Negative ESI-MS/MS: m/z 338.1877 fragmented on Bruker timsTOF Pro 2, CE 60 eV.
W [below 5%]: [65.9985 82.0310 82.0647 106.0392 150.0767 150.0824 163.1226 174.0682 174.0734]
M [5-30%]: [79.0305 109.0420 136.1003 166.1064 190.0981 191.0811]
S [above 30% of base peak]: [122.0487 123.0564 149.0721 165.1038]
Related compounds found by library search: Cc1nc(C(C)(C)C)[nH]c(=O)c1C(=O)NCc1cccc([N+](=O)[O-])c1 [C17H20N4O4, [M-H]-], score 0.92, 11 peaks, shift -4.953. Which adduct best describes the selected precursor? [M-H]-. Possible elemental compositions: C20H25N3O2 (+0.9 ppm), C13H30N3O5P (+7.9 ppm), C8H22F5N9 (+9.3 ppm); 29 CHNOPSFCl formulas within 10 ppm. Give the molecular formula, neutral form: C20H25N3O2. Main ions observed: 190.0981 C10H12N3O-; 165.1038 C9H13N2O-; 149.0721 C8H9N2O-. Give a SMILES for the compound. CC(C)(C)c1nc(C)c(C(=O)NC2CC2c2ccccc2C)c(=O)[nH]1.
